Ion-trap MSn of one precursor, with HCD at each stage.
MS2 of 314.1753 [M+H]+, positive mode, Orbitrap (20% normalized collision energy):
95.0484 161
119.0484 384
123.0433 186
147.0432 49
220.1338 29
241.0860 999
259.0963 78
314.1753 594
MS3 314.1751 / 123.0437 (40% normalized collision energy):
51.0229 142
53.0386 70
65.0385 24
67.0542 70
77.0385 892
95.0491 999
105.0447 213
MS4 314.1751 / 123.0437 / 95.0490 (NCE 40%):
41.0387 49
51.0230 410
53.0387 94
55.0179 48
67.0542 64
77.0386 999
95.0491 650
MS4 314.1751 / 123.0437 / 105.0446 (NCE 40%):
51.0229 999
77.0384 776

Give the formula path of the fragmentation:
C19H24NO3+, minus C12H17NO gives C7H7O2+, minus CO gives C6H7O+
Composition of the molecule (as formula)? C19H23NO3
Deduced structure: CCN(CC)C(=O)c1ccccc1OCCOc1ccccc1
Q: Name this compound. N,N-diethyl-2-(2-phenoxyethoxy)benzamide
